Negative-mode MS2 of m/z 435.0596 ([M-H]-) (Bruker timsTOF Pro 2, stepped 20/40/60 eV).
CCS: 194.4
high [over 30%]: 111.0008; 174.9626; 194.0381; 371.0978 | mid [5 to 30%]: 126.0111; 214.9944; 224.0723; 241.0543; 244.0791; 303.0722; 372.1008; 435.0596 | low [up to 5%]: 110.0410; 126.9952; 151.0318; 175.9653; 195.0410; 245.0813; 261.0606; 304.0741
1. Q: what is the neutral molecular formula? C20H18ClFN2O4S
2. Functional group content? amide, lactam, sulfone, benzene ring, aryl fluoride, aryl chloride
3. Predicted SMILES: O=C1CC(NC(=O)C2(S(=O)(=O)c3ccc(Cl)cc3)CC2)CN1c1ccccc1F
